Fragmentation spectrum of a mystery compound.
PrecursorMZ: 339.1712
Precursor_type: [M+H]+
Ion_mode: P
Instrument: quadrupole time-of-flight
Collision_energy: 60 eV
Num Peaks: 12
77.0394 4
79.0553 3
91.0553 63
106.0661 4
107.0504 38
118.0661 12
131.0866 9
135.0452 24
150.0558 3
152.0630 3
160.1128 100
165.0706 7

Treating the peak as [M+H]+ leaves a neutral of 339.1712 - 1.0073 = 338.1639 Da.
There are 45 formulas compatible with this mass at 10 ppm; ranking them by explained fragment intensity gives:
C20H22N2O3 +2.6 ppm, 100%
C15H20F2N6O -8.1 ppm, 100%
C17H26N2O3S -7.4 ppm, 99%
Equal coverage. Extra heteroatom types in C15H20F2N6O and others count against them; C20H22N2O3 stands (+2.6 ppm, RDBE 11).
Fragment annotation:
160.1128 C11H14N+, loss of C9H9NO3
135.0452 C8H7O2+, loss of C12H16N2O
131.0866 C10H11+, loss of C10H12N2O3
118.0661 C8H8N+, loss of C12H15NO3
107.0504 C7H7O+, loss of C13H16N2O2
106.0661 C7H8N+, loss of C13H15NO3
91.0553 C7H7+, loss of C13H16N2O3; benzyl/tropylium
77.0394 C6H5+, loss of C14H18N2O3; phenyl
The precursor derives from 4-{[2-phenyl-2-(pyrrolidin-1-yl)acetamido]methyl}benzoic acid (C20H22N2O3), SMILES O=C(O)c1ccc(CNC(=O)C(c2ccccc2)N2CCCC2)cc1.
